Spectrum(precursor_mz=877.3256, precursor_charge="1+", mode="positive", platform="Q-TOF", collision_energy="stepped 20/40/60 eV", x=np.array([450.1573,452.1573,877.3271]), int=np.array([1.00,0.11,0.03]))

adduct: [2M+Na]+
formula: C21H25N5O3S
